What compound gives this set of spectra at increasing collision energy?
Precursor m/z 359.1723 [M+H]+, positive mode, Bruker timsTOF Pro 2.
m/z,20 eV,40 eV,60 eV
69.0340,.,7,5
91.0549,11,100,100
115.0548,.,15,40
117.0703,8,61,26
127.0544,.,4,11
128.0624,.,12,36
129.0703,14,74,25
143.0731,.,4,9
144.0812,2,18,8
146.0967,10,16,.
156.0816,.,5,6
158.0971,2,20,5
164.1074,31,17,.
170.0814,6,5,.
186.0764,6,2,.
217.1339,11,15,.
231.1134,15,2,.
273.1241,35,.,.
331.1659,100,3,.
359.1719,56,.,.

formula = C18H22N4O4
smiles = COC1COCC1n1cc(C(=O)N2CC(CO)(c3ccccc3)C2)nn1
